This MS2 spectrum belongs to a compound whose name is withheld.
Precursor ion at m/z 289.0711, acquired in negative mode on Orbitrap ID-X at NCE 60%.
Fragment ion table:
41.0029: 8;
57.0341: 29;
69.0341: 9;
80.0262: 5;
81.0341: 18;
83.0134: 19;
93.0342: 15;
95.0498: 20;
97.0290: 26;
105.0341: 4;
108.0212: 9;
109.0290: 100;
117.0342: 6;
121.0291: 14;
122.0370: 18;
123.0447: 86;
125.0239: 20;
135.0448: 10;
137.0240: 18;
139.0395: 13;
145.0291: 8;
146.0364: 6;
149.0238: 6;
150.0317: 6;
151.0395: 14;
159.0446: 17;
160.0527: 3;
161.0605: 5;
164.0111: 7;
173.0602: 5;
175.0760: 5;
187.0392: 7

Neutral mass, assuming [M-H]-: 289.0711 + 1.0073 = 290.0784 Da.
Candidates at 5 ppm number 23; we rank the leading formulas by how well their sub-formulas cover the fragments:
C9H15N4O5P +1.3 ppm, 100%
C13H16F2O3S -1.5 ppm, 100%
C15H14O6 -2.3 ppm, 100%
Parsimony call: C15H14O6 (-2.3 ppm, RDBE 9) beats C9H15N4O5P, which covers the fragments equally but needs more heteroatom kinds.
What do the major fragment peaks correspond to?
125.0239 C6H5O3-, loss of C9H8O3
123.0447 C7H7O2-, loss of C8H6O4
122.0370 C7H6O2-, loss of C8H7O4
109.0290 C6H5O2-, loss of C9H8O4
97.0290 C5H5O2-, loss of C10H8O4
95.0498 C6H7O-, loss of C9H6O5
57.0341 C3H5O-, loss of C12H8O5
Which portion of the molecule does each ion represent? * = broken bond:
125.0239 *Oc1cc(O)cc(O)c1*
109.0290 *c1ccc(O)c(O)c1
Assigned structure Oc1cc(O)c2c(c1)OC(c1ccc(O)c(O)c1)C(O)C2; molecular formula C15H14O6.
NP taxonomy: Shikimates and Phenylpropanoids / Flavonoids / Flavan-3-ols
